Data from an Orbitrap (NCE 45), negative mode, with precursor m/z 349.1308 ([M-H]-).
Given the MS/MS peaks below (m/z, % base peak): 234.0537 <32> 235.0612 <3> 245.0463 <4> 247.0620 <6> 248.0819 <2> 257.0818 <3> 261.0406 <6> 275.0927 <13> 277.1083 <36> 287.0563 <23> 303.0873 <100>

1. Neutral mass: 350.1379
2. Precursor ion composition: C19H17N4O3-
3. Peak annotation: 303.0873 C17H11N4O2-, 287.0563 C16H7N4O2-, 277.1083 C16H13N4O-, 275.0927 C16H11N4O-, 261.0406 C14H5N4O2-, 247.0620 C14H7N4O-, 245.0463 C14H5N4O-, 234.0537 C13H6N4O-
4. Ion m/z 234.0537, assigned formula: C13H6N4O-
5. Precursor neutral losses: C2H6O (ethanol) to 303.0873; C3H6O2 (C3H6O2 (methyl acetate or propionic acid)) to 275.0927
6. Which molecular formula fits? C19H18N4O3
7. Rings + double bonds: 13
8. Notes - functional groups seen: ester, amide, benzene ring, pyrimidine
9. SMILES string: C=C(C)C(=O)Nc1cccc(-c2ncnc3[nH]cc(C(=O)OCC)c23)c1
10. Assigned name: JAK3-IN-6
